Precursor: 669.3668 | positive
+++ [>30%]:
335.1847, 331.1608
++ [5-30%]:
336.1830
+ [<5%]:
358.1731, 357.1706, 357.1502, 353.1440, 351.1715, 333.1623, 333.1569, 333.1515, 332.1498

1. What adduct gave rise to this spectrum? [2M+H]+
2. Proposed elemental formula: C20H22N4O
3. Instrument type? Bruker timsTOF Pro 2
4. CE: 20 eV
5. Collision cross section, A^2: 262.5
